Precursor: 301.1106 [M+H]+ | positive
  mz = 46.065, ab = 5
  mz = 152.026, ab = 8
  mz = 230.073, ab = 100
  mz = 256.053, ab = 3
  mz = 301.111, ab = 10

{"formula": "C17H17ClN2O", "precursor_ion": "C17H18ClN2O+", "fragments": "230.073 C14H13ClN+; 152.026 C8H7ClN+; 46.065 C2H8N+", "rdbe": "10", "class": "Organoheterocyclic compounds > Benzoxazines", "groups": "aniline nitrogen; benzene ring; aryl chloride", "smiles": "CCN=C1Nc2ccc(Cl)cc2C(C)(c2ccccc2)O1", "instrument": "Orbitrap ID-X", "collision_energy": "NCE 20%"}
